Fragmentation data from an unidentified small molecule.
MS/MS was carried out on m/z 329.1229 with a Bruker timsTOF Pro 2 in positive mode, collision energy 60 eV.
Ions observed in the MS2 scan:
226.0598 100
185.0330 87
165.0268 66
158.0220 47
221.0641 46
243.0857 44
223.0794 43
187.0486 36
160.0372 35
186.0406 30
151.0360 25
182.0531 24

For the [M+H]+ case the neutral comes to 329.1229 - 1.0073 = 328.1156 Da.
Mass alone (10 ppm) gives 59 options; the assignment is C14H15F3N4O2, error +2.8 ppm, RDBE 8.
Major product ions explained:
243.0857 C10H10F3N4+, loss of C4H6O2
226.0598 C10H7F3N3+, loss of C4H9NO2
223.0794 C10H9F2N4+, loss of C4H7FO2
160.0372 C7H5F3N+, loss of C7H11N3O2
158.0220 C7H3F3N+, loss of C7H13N3O2
For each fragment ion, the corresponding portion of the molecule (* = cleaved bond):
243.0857 *Nc1cc(-c2n[nH]c(C)n2)cc(C(F)(F)F)c1
226.0598 *c1cc(-c2n[nH]c(C)n2)cc(C(F)(F)F)c1
160.0372 *Nc1cc(*)cc(C(F)(F)F)c1
158.0220 *Nc1cc(*)cc(C(F)(F)F)c1
Result: 3-methoxy-N-[3-(5-methyl-1H-1,2,4-triazol-3-yl)-5-(trifluoromethyl)phenyl]propanamide | C14H15F3N4O2 | N(C(=O)CCOC)c1cc(-c2n[nH]c(C)n2)cc(C(F)(F)F)c1
